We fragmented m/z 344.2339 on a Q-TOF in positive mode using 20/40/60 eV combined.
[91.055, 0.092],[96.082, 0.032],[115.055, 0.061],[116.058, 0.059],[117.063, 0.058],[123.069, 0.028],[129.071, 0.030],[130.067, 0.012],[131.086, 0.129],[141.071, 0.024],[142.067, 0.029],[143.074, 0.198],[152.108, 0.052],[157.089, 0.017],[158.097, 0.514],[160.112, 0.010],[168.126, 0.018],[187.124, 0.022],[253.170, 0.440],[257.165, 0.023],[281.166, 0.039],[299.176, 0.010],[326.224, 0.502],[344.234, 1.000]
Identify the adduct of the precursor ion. [M+H]+
Which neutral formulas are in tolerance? C11H31FN7O2P (+1.6 ppm), C20H29N3O2 (+1.9 ppm), C10H27F2N9O2 (+3.0 ppm), C17H30F5N (-9.4 ppm); 21 CHNOPSFCl formulas within 10 ppm
What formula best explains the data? C20H29N3O2
Which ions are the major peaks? 326.224 C20H28N3O+; 253.170 C17H21N2+; 158.097 C11H12N+; 143.074 C10H9N+; 131.086 C10H11+
Sum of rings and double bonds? 8
Can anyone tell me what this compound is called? 2-(1-{[2-(1-cyano-1-methylethyl)phenyl]methyl}-3-hydroxypiperidin-3-yl)-N,N-dimethylacetamide
Give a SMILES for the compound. C(C(=O)N(C)C)C1(O)CCCN(Cc2ccccc2C(C)(C)C#N)C1
